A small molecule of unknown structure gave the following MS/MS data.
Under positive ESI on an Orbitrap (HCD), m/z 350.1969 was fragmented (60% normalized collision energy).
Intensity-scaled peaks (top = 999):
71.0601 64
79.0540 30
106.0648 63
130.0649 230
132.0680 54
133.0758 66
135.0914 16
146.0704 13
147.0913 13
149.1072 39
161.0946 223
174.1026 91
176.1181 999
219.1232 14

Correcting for [M+H]+, the parent compound comes out at 350.1969 - 1.0073 = 349.1896 Da.
14 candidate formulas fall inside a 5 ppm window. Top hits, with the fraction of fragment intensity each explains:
C20H23N5O -1.8 ppm, 99%
C15H23F4N5 +1.9 ppm, 82%
C12H25ClFN9 -2.6 ppm, 26%
C13H28N5O4P +5.0 ppm, 28%
Top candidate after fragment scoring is C20H23N5O at -1.8 ppm with RDBE 12.
Key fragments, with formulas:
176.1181 C10H14N3+, loss of C10H10N2O
174.1026 C10H12N3+, loss of C10H12N2O
161.0946 C9H11N3+, loss of C11H13N2O
149.1072 C9H13N2+, loss of C11H11N3O
133.0758 C8H9N2+, loss of C12H15N3O
132.0680 C8H8N2+, loss of C12H16N3O
130.0649 C9H8N+, loss of C11H16N4O
Possible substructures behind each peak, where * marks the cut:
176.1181 *C1CCc2nc(N(C)C)ncc2C1
174.1026 *C1CCc2nc(N(C)C)ncc2C1
133.0758 *c1ncc2c(n1)CCC(*)C2
132.0680 *c1ncc2c(n1)CCC(*)C2
Structure: CN(C)c1ncc2c(n1)CCC(NC(=O)Cn1ccc3ccccc31)C2 (C20H23N5O).
